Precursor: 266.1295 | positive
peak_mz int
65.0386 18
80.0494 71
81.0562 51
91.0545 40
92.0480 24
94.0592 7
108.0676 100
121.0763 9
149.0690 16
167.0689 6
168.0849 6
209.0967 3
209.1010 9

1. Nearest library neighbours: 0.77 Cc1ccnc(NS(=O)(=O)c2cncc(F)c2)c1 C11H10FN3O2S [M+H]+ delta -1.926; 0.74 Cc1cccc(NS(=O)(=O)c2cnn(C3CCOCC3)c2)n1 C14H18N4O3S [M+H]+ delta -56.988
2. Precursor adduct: [M+H-H2O]+
3. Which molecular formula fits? C16H17N3O2
4. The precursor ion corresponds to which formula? C16H16N3O+
5. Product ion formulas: 149.0690 C8H9N2O+; 121.0763 C7H9N2+; 108.0676 C6H8N2+; 92.0480 C6H6N+; 91.0545 C7H7+; 80.0494 C5H6N+
6. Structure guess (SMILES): Cc1ccnc(NC(=O)CNC(=O)Cc2ccccc2)c1
7. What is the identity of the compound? N-{[(4-methylpyridin-2-yl)carbamoyl]methyl}-2-phenylacetamide
8. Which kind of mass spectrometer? Bruker timsTOF Pro 2
9. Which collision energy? 60 eV
10. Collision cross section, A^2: 163.2
